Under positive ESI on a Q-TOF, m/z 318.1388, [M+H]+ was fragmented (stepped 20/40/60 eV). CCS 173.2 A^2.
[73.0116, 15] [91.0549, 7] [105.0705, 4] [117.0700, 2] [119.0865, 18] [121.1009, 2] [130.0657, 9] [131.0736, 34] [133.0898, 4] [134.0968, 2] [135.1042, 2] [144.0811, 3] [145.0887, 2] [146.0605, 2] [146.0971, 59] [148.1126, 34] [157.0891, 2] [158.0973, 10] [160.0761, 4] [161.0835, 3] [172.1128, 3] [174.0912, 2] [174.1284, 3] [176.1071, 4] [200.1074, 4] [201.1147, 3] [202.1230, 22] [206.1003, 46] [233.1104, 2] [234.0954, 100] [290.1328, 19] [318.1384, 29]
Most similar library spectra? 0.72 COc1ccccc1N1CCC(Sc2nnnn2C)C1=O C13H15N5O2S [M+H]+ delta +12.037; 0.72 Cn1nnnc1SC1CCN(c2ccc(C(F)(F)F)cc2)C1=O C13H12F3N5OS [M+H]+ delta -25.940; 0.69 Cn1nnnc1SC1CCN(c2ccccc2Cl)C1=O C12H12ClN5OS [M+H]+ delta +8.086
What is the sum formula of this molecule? C15H19N5OS
Fragmentation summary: 234.0954 C13H16NOS+, 206.1003 C12H16NS+, 202.1230 C13H16NO+, 148.1126 C10H14N+, 146.0971 C10H12N+, 131.0736 C9H9N+, 119.0865 C9H11+, 73.0116 C3H5S+
Top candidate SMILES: Cc1cc(C)c(N2CCC(Sc3nnnn3C)C2=O)c(C)c1
